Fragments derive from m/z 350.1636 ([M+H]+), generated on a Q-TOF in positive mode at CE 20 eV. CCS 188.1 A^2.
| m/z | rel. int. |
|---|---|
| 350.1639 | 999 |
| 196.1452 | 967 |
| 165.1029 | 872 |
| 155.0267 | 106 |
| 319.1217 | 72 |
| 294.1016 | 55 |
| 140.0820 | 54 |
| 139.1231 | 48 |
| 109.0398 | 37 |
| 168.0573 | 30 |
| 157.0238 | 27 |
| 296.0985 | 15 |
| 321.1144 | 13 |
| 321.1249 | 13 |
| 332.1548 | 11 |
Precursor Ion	C18H25ClN3O2+
Fragments	196.1452 C10H18N3O+, 165.1029 C9H13N2O+, 155.0267 C8H8ClO+
Formula	C18H24ClN3O2
Rdbe	8
Smiles	Cc1c(C(=O)N(C)C(CO)c2ccc(Cl)cc2)cnn1CC(C)C
Name	N-[1-(4-chlorophenyl)-2-hydroxyethyl]-N,5-dimethyl-1-(2-methylpropyl)-1H-pyrazole-4-carboxamide
